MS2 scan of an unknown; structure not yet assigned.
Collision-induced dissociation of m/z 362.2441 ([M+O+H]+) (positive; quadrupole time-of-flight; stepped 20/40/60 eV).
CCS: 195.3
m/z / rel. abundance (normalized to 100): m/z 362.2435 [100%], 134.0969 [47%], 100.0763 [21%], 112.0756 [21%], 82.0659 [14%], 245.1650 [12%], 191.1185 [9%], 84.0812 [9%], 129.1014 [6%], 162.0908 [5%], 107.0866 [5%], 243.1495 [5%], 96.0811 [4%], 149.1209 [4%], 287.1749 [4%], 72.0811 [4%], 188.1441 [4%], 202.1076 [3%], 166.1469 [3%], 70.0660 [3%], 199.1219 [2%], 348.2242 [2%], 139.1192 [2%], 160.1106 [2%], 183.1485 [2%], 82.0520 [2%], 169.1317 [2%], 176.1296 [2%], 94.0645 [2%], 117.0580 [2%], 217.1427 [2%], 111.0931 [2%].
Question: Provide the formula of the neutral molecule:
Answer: C20H31N3O2
Question: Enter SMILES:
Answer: C1CC1CN(CC1CN(C)CCO1)C(=O)c1ccc(C(C)(C)C)cn1
